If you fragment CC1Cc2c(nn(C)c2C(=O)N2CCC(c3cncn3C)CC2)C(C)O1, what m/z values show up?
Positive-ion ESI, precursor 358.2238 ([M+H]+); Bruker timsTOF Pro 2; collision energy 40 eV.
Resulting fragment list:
106.065 : 14; 121.076 : 14; 147.092 : 50; 149.072 : 52; 149.107 : 18; 164.082 : 41; 165.103 : 19; 166.134 : 17; 175.087 : 100; 177.103 : 28; 192.114 : 21; 193.098 : 26; 314.198 : 9; 340.213 : 78
CCS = 198.7
